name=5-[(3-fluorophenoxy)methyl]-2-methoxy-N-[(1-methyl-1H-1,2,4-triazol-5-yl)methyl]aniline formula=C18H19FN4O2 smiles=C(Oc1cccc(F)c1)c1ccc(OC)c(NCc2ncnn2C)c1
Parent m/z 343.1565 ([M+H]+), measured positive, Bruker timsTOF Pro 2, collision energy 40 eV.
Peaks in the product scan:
strong (>30%): 84.0559 [C3H6N3+] 134.0608 148.0764 149.0839 200.1067 [C13H14NO+]
medium (5-30%): 98.0717 [C4H8N3+] 136.0758 [C8H10NO+] 231.1250
Ion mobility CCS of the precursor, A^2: 173.7
